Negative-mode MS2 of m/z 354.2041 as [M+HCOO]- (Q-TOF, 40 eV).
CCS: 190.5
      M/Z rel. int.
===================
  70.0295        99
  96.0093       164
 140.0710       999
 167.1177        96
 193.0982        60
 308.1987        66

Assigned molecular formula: C16H27N3O3
Structure, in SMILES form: CCC(CC)c1cc(CNC(=O)NC2CCCCC2O)on1
